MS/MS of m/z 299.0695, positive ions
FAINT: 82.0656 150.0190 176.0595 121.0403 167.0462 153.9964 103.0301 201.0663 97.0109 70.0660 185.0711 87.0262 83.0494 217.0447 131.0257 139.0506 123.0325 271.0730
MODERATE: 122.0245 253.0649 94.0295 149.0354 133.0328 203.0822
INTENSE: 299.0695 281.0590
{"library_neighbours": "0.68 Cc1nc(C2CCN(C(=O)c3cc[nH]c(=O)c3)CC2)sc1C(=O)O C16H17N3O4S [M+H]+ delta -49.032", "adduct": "[M+H]+", "formula": "C12H14N2O5S", "precursor_ion": "C12H15N2O5S+", "fragments": "281.0590 C12H13N2O4S+, 253.0649 C11H13N2O3S+, 149.0354 C7H5N2O2+, 122.0245 C6H4NO2+, 94.0295 C5H4NO+", "smiles": "C(=O)(NC1CCCS(=O)(=O)C1)c1cccc(C(=O)O)n1", "instrument": "Bruker timsTOF Pro 2", "collision_energy": "20/40/60 eV combined", "ccs": "168.5"}
